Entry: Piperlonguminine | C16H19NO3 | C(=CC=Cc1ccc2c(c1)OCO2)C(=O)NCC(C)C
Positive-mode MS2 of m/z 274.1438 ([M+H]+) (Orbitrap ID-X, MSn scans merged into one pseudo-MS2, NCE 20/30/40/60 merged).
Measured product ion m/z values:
ions <- data.frame(productMz = c(115.0541, 201.0545, 135.0439, 51.0229, 274.1440, 77.0384, 143.0490, 89.0384, 95.0490, 63.0228, 65.0385, 171.0440, 173.0597, 105.0333, 79.0540, 57.0697),
  relInt = c(100, 74, 67, 38, 36, 23, 23, 14, 11, 10, 9, 9, 8, 7, 7, 4),
  annotation = c("C9H7+", "C12H9O3+", "C8H7O2+", "C4H3+", "C16H20NO3+", "C6H5+", "C10H7O+", "C7H5+", "C6H7O+", "C5H3+", "C5H5+", "C11H7O2+", "C11H9O2+", "C7H5O+", "C6H7+", "C4H9+"))
